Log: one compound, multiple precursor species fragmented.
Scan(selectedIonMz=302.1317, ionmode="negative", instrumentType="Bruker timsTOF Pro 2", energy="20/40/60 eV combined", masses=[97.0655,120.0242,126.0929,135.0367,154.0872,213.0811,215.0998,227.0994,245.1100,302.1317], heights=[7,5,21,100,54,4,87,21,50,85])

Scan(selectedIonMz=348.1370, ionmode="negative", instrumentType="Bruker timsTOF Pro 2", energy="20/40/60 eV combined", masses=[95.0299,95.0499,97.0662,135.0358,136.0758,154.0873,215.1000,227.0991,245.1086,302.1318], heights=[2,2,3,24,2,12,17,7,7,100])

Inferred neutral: 303.1390 from 302.1317 as [M-H]-, 303.1388 from 348.1370 as [M+HCOO]-
FORMULA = C16H18FN3O2
FRAGMENTS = from the [M+HCOO]- precursor, 302.1318 C16H17FN3O2-, 227.0991 C14H12FN2-, 215.1000 C13H12FN2-, 154.0873 C8H12NO2-, 135.0358 C7H4FN2-
SMILES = CNC(=O)C12CCOCC1CN(c1ccc(F)cc1C#N)C2
